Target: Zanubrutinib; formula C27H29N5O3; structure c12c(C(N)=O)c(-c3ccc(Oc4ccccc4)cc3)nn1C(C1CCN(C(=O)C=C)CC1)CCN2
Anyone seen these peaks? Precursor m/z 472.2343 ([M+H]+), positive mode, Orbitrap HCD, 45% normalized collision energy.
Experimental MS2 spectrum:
strong (>30%): 166.1228 290.0931
medium (5-30%): 55.0179 79.0542 95.0855 107.0855 112.1121 122.0965 124.1121 178.1230 278.0931 308.1036 455.2080
weak (<5%): 84.0443 105.0699 292.1088 372.1710 384.1714 401.1981
